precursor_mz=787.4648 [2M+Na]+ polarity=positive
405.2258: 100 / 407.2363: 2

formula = C22H30N4O2
instrument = Bruker timsTOF Pro 2
collision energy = stepped 20/40/60 eV
ccs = 282.8
